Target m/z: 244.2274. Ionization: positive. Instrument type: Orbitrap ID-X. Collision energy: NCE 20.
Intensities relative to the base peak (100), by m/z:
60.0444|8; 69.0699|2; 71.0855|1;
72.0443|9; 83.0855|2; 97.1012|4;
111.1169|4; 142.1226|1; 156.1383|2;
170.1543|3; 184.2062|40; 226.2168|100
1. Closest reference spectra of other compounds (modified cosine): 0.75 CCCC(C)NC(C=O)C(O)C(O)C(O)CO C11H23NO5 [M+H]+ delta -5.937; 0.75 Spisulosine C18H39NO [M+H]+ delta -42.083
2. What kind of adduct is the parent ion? [M+H]+
3. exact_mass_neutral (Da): 243.2198
4. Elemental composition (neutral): C14H29NO2
5. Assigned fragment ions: 226.2168 C14H28NO+; 184.2062 C12H26N+; 72.0443 C3H6NO+
6. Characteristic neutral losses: H2O (water) to 226.2168
7. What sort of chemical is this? Organic oxygen compounds > Organooxygen compounds > Alcohols and polyols
8. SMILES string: CC(=O)NCCCCCCCCCC(C)(C)O
